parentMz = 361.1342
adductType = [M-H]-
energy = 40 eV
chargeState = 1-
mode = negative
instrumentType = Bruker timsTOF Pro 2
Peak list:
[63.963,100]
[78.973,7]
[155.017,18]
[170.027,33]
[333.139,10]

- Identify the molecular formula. C17H22N4O3S
- SMILES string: Cc1cc(N2CCCC(NS(=O)(=O)Cc3ccccc3)C2=O)n(C)n1
